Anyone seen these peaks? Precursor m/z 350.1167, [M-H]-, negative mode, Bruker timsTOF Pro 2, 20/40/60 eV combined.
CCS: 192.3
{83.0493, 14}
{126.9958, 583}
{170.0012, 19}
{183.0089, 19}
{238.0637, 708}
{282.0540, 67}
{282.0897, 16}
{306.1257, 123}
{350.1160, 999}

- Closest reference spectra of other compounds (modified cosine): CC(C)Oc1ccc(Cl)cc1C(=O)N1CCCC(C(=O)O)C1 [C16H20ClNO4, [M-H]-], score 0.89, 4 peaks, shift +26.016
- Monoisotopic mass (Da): 351.1237
- State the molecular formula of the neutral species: C18H22ClNO4
- Composition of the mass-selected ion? C18H21ClNO4-
- Identify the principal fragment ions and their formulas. 306.1257 C17H21ClNO2-, 282.0540 C13H13ClNO4-, 238.0637 C12H13ClNO2-, 126.9958 C6H4ClO-
- Suggested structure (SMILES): O=C(O)C1CCCN(C(=O)c2cc(Cl)ccc2OC2CCCC2)C1
